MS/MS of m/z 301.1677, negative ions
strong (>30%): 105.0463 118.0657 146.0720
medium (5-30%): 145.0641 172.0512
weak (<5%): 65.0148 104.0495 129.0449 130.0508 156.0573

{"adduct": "[M-H]-", "candidate_formulas": "C16H22N4O2 (+2.3 ppm), C16H30OS2 (+3.9 ppm), C13H26ClF3N2 (+4.4 ppm), C15H26O6 (+6.7 ppm), C13H26N4O2S (-8.8 ppm); 16 CHNOPSFCl formulas within 10 ppm", "formula": "C16H22N4O2", "fragments": "172.0512 C9H6N3O-, 146.0720 C8H8N3-", "smiles": "CC(=O)NC(CC(C)C)C(=O)Nc1cc(C)c2cn[nH]c2c1", "name": "(2S)-2-acetamido-4-methyl-N-(4-methyl-1H-indazol-6-yl)pentanamide", "instrument": "Bruker timsTOF Pro 2", "collision_energy": "60 eV", "ccs": "180.5"}
